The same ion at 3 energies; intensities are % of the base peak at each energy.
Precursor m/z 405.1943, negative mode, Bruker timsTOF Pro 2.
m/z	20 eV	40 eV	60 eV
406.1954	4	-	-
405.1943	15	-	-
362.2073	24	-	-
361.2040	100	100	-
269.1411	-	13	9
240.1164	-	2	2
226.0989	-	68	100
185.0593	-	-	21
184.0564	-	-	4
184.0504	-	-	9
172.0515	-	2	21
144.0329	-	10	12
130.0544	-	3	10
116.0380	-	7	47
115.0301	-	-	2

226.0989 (C13H12N3O-) becomes the base peak at high energy, while 361.2040 (C22H25N4O-) holds that role at low energy.
Determine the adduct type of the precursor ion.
[M-H]-
What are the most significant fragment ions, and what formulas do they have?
361.2040 C22H25N4O-; 269.1411 C15H17N4O-; 226.0989 C13H12N3O-; 172.0515 C9H6N3O-; 144.0329 C8H4N2O-; 116.0380 C7H4N2-
Formula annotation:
C23H26N4O3
Tentative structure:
CN(Cc1ccccc1)CC1CCN(C(=O)c2ccc3[nH]nc(C(=O)O)c3c2)CC1
Structure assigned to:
5-(4-{[benzyl(methyl)amino]methyl}piperidine-1-carbonyl)-1H-indazole-3-carboxylic acid
